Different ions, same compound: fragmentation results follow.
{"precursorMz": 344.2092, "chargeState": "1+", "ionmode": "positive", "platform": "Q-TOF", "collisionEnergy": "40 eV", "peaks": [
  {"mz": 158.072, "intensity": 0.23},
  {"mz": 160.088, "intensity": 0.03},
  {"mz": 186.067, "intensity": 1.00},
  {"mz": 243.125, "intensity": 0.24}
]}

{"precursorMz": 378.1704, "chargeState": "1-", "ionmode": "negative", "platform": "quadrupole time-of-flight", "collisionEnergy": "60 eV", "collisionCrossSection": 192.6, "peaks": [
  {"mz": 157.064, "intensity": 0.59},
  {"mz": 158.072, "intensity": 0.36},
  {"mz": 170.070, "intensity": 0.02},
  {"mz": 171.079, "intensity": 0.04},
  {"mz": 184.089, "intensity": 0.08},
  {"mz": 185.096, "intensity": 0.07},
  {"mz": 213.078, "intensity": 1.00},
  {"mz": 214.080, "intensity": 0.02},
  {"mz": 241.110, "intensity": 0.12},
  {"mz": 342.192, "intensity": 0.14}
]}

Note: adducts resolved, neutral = 343.2019 from 344.2092 as [M+H]+, 343.2010 from 378.1704 as [M+Cl]-.
So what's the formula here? C18H25N5O2
Major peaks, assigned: from the [M+H]+ precursor, 243.125 C13H15N4O+; 186.067 C10H8N3O+; 158.072 C9H8N3+
Give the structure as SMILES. Cc1nc(-c2cccc(C(=O)NCC(C)N3CCOCC3C)c2)n[nH]1
